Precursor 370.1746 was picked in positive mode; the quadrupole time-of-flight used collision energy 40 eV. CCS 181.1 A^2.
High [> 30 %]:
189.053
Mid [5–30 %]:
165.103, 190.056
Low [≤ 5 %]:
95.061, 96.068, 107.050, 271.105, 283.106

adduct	[M+H]+
formula	C18H22F3N3O2
fragments	189.053 C9H8F3O+
rdbe	8
smiles	Cn1ccnc1C1OCCCC1NCc1ccc(OCC(F)(F)F)cc1
name	(2S,3S)-2-(1-methyl-1H-imidazol-2-yl)-N-{[4-(2,2,2-trifluoroethoxy)phenyl]methyl}oxan-3-amine
